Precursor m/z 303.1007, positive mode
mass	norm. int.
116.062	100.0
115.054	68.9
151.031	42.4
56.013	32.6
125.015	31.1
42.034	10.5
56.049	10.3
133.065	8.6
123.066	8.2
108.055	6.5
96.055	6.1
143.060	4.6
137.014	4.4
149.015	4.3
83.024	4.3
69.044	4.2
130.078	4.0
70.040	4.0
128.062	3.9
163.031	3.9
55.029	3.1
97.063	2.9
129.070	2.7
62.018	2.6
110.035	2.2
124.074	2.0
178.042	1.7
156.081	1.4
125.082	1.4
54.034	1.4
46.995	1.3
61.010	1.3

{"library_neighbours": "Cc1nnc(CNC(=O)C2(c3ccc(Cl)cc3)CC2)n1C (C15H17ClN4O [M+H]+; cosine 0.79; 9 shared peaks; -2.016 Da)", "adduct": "[M+H]+", "formula": "C15H15ClN4O", "precursor_ion": "C15H16ClN4O+", "fragments": "151.031 C9H8Cl+; 125.015 C7H6Cl+; 116.062 C9H8+; 115.054 C9H7+; 56.013 C2H2NO+", "diagnostic_ions": "125.015 = chlorobenzyl", "smiles": "C1c2ncnn2CCN1C(=O)C1(c2cccc(Cl)c2)CC1", "name": "7-[1-(3-chlorophenyl)cyclopropanecarbonyl]-5H,6H,7H,8H-[1,2,4]triazolo[1,5-a]pyrazine", "instrument": "Orbitrap ID-X", "collision_energy": "NCE 60%"}
